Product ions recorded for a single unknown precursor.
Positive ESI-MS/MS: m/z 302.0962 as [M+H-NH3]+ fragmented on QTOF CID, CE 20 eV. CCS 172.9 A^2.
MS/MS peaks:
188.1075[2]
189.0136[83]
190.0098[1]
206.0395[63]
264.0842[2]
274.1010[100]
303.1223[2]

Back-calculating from [M+H-NH3]+, 302.0962 + 16.0193 yields a neutral mass of 318.1155 Da.
Formula: C15H18N4O2S, +1.3 ppm, RDBE 9 (one of 58 candidates at 10 ppm).
How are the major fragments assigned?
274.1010 C14H16N3OS+, loss of carbon monoxide (CO)
206.0395 C9H8N3OS+, loss of C6H8O
189.0136 C9H5N2OS+, loss of C6H11NO
Assign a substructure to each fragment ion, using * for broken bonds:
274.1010 *C(NC(=O)c1csc(-c2ccccn2)n1)C(C)(C)C
206.0395 *NC(=O)c1csc(-c2ccccn2)n1
189.0136 *C(=O)c1csc(-c2ccccn2)n1
Hence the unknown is CC(C)(C)C(NC(=O)c1csc(-c2ccccn2)n1)C(N)=O, corresponding to C15H18N4O2S.
